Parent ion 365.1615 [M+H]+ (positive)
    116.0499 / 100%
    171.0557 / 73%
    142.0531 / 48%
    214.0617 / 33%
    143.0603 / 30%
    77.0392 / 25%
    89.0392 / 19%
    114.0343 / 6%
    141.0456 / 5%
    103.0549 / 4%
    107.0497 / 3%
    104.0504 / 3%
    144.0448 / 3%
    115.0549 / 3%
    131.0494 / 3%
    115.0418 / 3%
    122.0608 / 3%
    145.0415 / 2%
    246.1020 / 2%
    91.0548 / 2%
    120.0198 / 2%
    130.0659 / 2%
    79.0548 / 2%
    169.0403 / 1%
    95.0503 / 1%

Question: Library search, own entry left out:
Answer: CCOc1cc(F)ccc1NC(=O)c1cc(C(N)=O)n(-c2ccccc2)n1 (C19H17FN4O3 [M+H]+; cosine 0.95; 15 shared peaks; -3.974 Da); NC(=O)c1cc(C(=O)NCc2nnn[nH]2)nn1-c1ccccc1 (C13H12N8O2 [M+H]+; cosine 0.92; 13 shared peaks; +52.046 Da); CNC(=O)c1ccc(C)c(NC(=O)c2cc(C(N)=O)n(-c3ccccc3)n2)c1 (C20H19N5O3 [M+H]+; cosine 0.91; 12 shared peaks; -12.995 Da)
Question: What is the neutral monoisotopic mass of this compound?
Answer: 364.1535
Question: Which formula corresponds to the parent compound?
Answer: C20H20N4O3
Question: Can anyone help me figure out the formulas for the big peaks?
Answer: 171.0557 C10H7N2O+; 142.0531 C9H6N2+; 116.0499 C8H6N+
Question: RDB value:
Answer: 13
Question: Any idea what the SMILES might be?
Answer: c1c(C(=O)Nc2ccc(OCC)cc2C)nn(-c2ccccc2)c1C(N)=O
Question: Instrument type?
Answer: Bruker timsTOF Pro 2
Question: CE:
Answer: 60 eV
Question: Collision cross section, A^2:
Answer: 197.9
